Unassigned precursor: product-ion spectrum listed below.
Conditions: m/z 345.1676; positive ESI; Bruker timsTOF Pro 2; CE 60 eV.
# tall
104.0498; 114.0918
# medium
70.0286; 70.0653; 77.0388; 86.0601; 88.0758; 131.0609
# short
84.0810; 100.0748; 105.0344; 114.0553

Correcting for [M+H]+, the parent compound comes out at 345.1676 - 1.0073 = 344.1603 Da.
Formula: C16H20N6O3, +1.8 ppm, RDBE 10 (one of 58 candidates at 10 ppm).
Given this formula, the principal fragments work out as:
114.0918 C6H12NO+, loss of C10H9N5O2
114.0553 C5H8NO2+, loss of C11H13N5O
88.0758 C4H10NO+, loss of C12H11N5O2
86.0601 C4H8NO+, loss of C12H13N5O2
84.0810 C5H10N+, loss of C11H11N5O3
77.0388 C6H5+, loss of C10H16N6O3; phenyl
70.0653 C4H8N+, loss of C12H13N5O3
70.0286 C3H4NO+, loss of C13H17N5O2
Fragment-to-structure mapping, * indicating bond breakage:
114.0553 *C(=O)N1CCOCC1
88.0758 *N1CCOCC1
86.0601 *N1CCOCC1
77.0388 *c1ccccc1
Hit: N-[1-(morpholin-4-yl)-1-oxopropan-2-yl]-2-(5-phenyl-2H-1,2,3,4-tetrazol-2-yl)acetamide, C16H20N6O3, CC(NC(=O)Cn1nnc(-c2ccccc2)n1)C(=O)N1CCOCC1
